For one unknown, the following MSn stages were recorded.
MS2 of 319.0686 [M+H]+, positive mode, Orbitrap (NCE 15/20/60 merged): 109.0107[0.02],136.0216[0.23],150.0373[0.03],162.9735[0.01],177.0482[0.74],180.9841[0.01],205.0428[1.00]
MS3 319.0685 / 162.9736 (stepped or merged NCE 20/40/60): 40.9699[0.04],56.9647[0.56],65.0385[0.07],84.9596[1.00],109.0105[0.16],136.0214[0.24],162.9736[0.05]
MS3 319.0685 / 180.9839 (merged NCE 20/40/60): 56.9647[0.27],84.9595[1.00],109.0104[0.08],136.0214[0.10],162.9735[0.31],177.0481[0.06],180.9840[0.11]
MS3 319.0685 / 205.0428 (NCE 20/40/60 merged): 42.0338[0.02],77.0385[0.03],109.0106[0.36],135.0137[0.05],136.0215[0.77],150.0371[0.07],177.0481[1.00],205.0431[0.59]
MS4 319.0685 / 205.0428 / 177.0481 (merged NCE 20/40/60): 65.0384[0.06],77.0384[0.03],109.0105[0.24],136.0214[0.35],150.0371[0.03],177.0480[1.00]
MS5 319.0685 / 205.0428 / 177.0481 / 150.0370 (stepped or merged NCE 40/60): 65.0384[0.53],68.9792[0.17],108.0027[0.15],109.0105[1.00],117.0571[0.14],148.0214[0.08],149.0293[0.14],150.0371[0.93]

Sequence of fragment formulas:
C14H15N4OS2+, minus C4H6N2S gives C10H9N2OS+, minus CO gives C9H9N2S+, minus CHN gives C8H8NS+
Question: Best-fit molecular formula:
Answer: C14H14N4OS2
Question: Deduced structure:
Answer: Cc1csc(NC(=O)CN(C)c2nc3ccccc3s2)n1
